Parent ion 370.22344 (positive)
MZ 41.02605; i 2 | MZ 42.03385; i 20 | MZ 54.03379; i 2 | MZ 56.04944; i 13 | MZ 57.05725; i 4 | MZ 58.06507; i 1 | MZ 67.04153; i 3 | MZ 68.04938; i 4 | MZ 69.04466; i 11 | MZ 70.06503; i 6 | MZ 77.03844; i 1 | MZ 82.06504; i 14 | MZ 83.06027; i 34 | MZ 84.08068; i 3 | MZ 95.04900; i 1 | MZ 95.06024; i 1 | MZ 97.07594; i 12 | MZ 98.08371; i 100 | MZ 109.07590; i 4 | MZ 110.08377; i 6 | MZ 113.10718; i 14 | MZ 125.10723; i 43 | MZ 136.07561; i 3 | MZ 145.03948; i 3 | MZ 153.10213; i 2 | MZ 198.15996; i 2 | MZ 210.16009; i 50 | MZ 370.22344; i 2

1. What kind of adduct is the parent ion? [M+H]+
2. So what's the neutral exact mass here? 369.2165
3. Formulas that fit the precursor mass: C20H27N5O2 (-0.8 ppm), C12H29ClFN9O (-1.6 ppm), C17H36FNO2S2 (-2.7 ppm), C14H33Cl2N7 (-3.5 ppm); 16 CHNOPSFCl formulas within 5 ppm
4. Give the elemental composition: C20H27N5O2
5. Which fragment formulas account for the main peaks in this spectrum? 210.16009 C11H20N3O+; 125.10723 C7H13N2+; 98.08371 C5H10N2+; 83.06027 C4H7N2+; 42.03385 C2H4N+
6. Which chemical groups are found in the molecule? amide; tertiary amine; benzene ring; piperazine
7. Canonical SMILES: CC(C(=O)NC1CC1)N1CCN(CCc2nc(-c3ccccc3)no2)CC1
8. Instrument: Orbitrap ID-X, MSn scans merged into one pseudo-MS2
9. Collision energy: stepped or merged NCE 20/30/40/60
